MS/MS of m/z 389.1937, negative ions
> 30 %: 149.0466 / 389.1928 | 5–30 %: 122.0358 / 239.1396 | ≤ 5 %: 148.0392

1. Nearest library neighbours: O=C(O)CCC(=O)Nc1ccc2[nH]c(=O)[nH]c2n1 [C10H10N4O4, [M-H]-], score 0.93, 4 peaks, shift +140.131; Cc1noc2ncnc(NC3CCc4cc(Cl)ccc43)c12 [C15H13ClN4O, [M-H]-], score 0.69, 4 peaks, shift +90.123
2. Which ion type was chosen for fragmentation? [M-H]-
3. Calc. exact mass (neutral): 390.2016
4. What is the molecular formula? C18H26N6O4
5. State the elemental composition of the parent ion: C18H25N6O4-
6. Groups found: amide, tertiary amine, pyridine, morpholine, imidazole
7. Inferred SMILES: CC(NC(=O)CCC(=O)Nc1ccc2[nH]c(=O)[nH]c2n1)C(C)N1CCOCC1
8. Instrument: Bruker timsTOF Pro 2
9. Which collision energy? 20/40/60 eV combined
10. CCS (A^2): 190.5
